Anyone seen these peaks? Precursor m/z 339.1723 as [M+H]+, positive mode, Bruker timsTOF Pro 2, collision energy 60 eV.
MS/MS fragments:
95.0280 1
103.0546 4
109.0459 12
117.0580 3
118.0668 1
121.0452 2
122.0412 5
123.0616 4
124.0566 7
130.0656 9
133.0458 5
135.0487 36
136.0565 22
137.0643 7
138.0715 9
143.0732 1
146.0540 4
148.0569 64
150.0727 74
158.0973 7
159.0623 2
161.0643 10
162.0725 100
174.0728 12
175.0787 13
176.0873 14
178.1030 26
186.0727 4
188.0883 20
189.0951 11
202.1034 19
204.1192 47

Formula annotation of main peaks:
162.0725 C10H9FN+, 150.0727 C9H9FN+, 148.0569 C9H7FN+
Fingerprint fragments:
109.0459 = fluorobenzyl
Which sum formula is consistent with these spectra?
C17H23FN2O4
What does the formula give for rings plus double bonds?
7
In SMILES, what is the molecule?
OC1CCN(c2ccc(F)cc2C(C)NC(=O)C(C)C(=O)O)CC1
Identity:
2-({1-[5-fluoro-2-(4-hydroxypiperidin-1-yl)phenyl]ethyl}carbamoyl)-2-methylacetic acid
